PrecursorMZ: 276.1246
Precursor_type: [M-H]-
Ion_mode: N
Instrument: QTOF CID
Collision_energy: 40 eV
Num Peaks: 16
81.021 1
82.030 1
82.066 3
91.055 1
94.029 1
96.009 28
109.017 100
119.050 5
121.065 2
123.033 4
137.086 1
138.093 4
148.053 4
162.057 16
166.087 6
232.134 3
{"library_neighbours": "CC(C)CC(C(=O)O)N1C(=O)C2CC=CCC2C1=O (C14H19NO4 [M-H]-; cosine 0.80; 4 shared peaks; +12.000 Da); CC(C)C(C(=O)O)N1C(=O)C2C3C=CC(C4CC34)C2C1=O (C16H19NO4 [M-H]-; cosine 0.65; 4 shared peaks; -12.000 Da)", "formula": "C15H19NO4", "fragments": "166.087 C9H12NO2-, 162.057 C9H8NO2-, 148.053 C9H8O2-, 138.093 C8H12NO-, 123.033 C6H5NO2-, 119.050 C8H7O-, 109.017 C5H3NO2-, 96.009 C4H2NO2-", "smiles": "C(C)(C)CC(C(=O)O)N1C(=O)C2C3C=CC(C3)C2C1=O"}
